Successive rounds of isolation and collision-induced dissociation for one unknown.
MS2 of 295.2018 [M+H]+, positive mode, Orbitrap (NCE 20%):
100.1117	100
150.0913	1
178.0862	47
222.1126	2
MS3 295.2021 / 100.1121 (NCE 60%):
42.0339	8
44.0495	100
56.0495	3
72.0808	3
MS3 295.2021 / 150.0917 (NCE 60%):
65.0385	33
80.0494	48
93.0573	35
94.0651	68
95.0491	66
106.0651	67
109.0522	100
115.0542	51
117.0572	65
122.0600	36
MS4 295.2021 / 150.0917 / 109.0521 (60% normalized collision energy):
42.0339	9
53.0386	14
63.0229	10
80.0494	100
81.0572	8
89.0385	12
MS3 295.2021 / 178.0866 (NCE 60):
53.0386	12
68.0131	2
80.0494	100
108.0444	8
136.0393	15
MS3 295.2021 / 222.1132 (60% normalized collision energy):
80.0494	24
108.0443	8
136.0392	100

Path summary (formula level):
C16H27N2O3+, minus C10H13NO3 gives C6H14N+
C16H27N2O3+, minus C7H15NO2 gives C9H12NO+, minus C3H5 gives C6H7NO+
C16H27N2O3+, minus C6H15NO gives C10H12NO2+
C16H27N2O3+, minus C4H11N gives C12H16NO3+
formula	C16H26N2O3
name	Propoxycaine
smiles	c1(N)ccc(C(=O)OCCN(CC)CC)c(OCCC)c1
